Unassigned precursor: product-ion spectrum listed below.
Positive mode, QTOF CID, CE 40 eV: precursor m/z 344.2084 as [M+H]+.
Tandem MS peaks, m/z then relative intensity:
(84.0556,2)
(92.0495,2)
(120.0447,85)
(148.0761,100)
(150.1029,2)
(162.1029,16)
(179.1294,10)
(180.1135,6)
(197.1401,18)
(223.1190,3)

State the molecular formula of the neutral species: C18H25N5O2. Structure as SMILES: Cn1cnnc1C1CC(O)C(CNC(=O)c2cc[nH]c2C2CCC2)C1.
